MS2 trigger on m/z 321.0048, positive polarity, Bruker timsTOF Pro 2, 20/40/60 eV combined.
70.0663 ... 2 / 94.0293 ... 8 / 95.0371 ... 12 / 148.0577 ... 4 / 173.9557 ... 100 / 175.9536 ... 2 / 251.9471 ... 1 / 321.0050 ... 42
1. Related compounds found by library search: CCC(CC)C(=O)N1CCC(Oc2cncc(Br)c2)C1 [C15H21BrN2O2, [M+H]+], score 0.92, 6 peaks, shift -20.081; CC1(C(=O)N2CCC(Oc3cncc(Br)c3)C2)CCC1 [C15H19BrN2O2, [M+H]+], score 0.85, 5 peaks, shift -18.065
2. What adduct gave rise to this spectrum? [M+H]+
3. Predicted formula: C11H11BrF2N2O2
4. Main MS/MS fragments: 148.0577 C6H8F2NO+; 95.0371 C5H5NO+
5. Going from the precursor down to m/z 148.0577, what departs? C5H4BrNO
6. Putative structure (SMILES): O=C(C(F)F)N1CCC(Oc2cncc(Br)c2)C1
7. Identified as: 1-{3-[(5-bromopyridin-3-yl)oxy]pyrrolidin-1-yl}-2,2-difluoroethan-1-one
